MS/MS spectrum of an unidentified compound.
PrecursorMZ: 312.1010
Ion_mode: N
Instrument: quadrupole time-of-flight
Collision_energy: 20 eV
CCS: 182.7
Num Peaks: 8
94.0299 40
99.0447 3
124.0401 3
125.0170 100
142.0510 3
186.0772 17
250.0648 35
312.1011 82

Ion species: [M-H]-
Best-fit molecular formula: C15H20ClNO4
Can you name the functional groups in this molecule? amide, alcohol, benzene ring, aryl chloride
Structure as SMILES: O=C(Cc1ccc(Cl)cc1)NCC1(OCCO)CCOC1
